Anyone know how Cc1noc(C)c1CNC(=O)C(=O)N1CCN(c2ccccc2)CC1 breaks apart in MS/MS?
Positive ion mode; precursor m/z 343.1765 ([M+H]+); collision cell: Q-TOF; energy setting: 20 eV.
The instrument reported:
68.0505[0.05] [C4H6N+]|110.0607[1.00] [C6H8NO+]|159.0923[0.02] [C10H11N2+]|187.0876[0.03] [C11H11N2O+]|189.1032[0.04] [C11H13N2O+]|232.1091[0.17] [C12H14N3O2+]|234.1246[0.09] [C12H16N3O2+]|246.1244[0.04] [C13H16N3O2+]|343.1771[0.16] [C18H23N4O3+]
